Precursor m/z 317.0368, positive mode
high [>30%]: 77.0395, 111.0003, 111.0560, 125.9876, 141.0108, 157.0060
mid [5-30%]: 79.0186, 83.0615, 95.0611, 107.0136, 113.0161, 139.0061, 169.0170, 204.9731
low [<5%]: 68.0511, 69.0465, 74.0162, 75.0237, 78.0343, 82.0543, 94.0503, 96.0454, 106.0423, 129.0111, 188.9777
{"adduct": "[M+H]+", "candidate_formulas": "C20H9ClO2 (+1.3 ppm), C10H12N4O4S2 (-1.5 ppm), C12H13ClN2O4S (+3.4 ppm), C10H10ClFN6OS (-4.5 ppm), C8H13ClN2O9 (-4.5 ppm); 93 CHNOPSFCl formulas within 10 ppm", "formula": "C12H13ClN2O4S", "fragments": "204.9731 C7H6ClO3S+, 157.0060 C5H5N2O2S+, 141.0108 C7H6ClO+, 111.0560 C5H7N2O+, 111.0003 C6H4Cl+, 95.0611 C5H7N2+, 83.0615 C4H7N2+, 77.0395 C6H5+", "name": "3-chloro-4-methoxy-N-[2-(1,2-oxazol-4-yl)ethyl]benzene-1-sulfonamide", "smiles": "COc1ccc(S(=O)(=O)NCCc2cnoc2)cc1Cl", "instrument": "Bruker timsTOF Pro 2", "collision_energy": "40 eV"}
